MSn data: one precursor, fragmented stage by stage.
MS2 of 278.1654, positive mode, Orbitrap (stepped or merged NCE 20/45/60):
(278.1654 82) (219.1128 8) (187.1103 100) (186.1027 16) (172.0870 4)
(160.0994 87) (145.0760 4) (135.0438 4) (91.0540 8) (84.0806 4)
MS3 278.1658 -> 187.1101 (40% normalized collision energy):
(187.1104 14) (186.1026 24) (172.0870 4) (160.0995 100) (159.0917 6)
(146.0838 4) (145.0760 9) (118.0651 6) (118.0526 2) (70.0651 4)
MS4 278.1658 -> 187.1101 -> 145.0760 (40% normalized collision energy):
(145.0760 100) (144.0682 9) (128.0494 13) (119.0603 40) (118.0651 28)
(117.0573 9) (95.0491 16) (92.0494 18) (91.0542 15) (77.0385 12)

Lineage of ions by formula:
C18H20N3+ -(C7H7)-> C11H13N3+ -(C2H4N)-> C9H9N2+
1. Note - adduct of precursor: [M+H]+
2. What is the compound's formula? C18H19N3
3. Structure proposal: Cc1nc(-c2cccc(NCc3ccccc3)c2)[nH]c1C
